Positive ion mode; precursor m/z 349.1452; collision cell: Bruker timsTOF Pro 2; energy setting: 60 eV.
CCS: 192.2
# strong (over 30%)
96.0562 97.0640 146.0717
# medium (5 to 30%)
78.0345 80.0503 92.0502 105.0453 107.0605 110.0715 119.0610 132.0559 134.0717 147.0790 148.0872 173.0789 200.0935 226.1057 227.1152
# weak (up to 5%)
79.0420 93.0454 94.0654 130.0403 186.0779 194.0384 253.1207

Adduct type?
[M+H]+
Molecular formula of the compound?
C15H20N6O2S
Q: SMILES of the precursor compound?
CCCCc1cc(NS(=O)(=O)c2cnc3c(c2)c(C)nn3C)[nH]n1
